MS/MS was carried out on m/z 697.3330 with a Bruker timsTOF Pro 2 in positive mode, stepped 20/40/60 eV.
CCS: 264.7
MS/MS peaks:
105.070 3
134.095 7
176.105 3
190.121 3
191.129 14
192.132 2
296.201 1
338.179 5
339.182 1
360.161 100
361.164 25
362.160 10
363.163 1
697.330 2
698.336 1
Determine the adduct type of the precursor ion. [2M+Na]+. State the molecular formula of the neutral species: C18H27NO3S. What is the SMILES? Cc1ccccc1CS(=O)(=O)C(C)C(=O)N1CC(C)CC(C)C1.
